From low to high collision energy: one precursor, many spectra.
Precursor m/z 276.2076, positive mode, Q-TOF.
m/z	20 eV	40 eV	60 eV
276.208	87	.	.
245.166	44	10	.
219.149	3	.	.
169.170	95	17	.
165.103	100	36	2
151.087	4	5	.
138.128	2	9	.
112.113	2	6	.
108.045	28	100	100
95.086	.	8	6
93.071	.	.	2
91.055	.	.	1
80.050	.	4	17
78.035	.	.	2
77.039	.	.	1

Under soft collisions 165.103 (C9H13N2O+) leads; under hard collisions 108.045 (C6H6NO+) leads.
{"adduct": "[M+H]+", "fragments": "245.166 C15H21N2O+, 169.170 C10H21N2+, 165.103 C9H13N2O+, 108.045 C6H6NO+, 80.050 C5H6N+", "formula": "C16H25N3O", "smiles": "Cc1c[nH]cc1C(=O)N1CCN(C)C2(CCCCC2)C1", "name": "1-methyl-4-(4-methyl-1H-pyrrole-3-carbonyl)-1,4-diazaspiro[5.5]undecane"}
